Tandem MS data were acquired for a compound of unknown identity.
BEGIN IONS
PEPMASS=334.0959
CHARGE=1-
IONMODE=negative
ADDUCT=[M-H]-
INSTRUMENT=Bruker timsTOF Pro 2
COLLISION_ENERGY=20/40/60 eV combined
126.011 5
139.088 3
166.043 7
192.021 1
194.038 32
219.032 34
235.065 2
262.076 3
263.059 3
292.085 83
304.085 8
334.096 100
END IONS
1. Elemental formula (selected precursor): C16H17ClN3O3-
2. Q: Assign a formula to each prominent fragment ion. 304.085 C15H15ClN3O2-, 292.085 C14H15ClN3O2-, 219.032 C11H8ClN2O-, 194.038 C10H9ClNO-, 166.043 C9H9ClN-
3. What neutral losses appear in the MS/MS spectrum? CH2O (formaldehyde) to 304.085; C2H2O (ketene) to 292.085
4. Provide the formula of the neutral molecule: C16H18ClN3O3
5. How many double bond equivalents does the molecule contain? 9
6. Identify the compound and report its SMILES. CC(=O)N1CC(NC(=O)C2CCN(c3cccc(Cl)c3)C2=O)C1
7. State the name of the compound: N-(1-acetylazetidin-3-yl)-1-(3-chlorophenyl)-2-oxopyrrolidine-3-carboxamide
